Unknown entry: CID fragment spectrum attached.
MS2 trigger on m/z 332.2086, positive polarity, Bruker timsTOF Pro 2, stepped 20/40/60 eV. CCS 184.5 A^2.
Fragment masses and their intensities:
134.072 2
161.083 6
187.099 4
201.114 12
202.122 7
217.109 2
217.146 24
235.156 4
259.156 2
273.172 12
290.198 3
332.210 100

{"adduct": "[M+H]+", "formula": "C17H25N5O2", "groups": "amide; aniline nitrogen; morpholine; pyrazole", "smiles": "CC(=O)NCC1CN(c2nccn3nc(C(C)(C)C)cc23)CCO1"}
